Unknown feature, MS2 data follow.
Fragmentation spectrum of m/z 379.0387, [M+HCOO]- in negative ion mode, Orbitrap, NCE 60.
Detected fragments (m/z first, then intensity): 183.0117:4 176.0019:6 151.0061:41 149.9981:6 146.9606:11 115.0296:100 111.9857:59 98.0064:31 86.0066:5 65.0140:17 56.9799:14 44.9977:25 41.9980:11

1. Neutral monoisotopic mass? 334.0404
2. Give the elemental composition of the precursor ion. C14H12ClN6O3S-
3. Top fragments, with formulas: 98.0064 C4H4NS-, 86.0066 C3H4NS-, 41.9980 CNO-
4. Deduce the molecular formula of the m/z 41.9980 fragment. CNO-
5. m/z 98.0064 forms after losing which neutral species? C10H8ClN5O3
6. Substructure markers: 41.9980 = cyanate
7. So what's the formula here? C13H11ClN6OS
8. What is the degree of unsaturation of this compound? 11
9. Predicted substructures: amide, benzene ring, thiazole, aryl chloride
10. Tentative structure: c1(C(=O)NCc2cnc(C)s2)ccc(-n2cnnn2)cc1Cl
